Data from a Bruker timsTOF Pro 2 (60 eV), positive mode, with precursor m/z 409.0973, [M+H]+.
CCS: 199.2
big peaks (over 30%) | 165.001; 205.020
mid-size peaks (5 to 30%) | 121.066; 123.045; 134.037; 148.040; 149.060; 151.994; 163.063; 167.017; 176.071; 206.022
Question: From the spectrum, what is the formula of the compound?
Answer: C20H16N4O4S
Question: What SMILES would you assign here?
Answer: COc1cccc(-c2nc(C(=O)Nc3cccc(-c4nnco4)c3)cs2)c1OC
